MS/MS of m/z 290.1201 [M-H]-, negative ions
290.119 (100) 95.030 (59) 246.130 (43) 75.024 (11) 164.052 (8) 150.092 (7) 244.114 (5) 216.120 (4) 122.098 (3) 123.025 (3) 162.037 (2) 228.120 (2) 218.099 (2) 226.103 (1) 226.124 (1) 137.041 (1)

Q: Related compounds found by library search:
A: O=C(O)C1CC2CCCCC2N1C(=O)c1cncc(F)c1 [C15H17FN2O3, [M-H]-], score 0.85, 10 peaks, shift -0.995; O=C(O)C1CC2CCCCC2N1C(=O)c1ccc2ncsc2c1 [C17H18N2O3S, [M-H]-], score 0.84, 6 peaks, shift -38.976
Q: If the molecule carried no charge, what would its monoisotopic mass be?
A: 291.1271
Q: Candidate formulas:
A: C8H20ClF2N5O2 (+0.1 ppm), C16H18FNO3 (+1.0 ppm), C13H19F2NO4 (-2.9 ppm), C9H15F2N7O2 (+6.3 ppm); 22 CHNOPSFCl formulas within 10 ppm
Q: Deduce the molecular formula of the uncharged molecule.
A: C16H18FNO3
Q: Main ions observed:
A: 246.130 C15H17FNO-; 244.114 C15H15FNO-; 216.120 C14H15FN-; 164.052 C9H7FNO-; 150.092 C9H12NO-; 122.098 C8H12N-; 95.030 C6H4F-; 75.024 C6H3-
Q: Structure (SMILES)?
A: O=C(O)C1CC2CCCCC2N1C(=O)c1cccc(F)c1
Q: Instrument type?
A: Bruker timsTOF Pro 2
Q: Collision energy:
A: stepped 20/40/60 eV
Q: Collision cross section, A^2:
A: 168.3
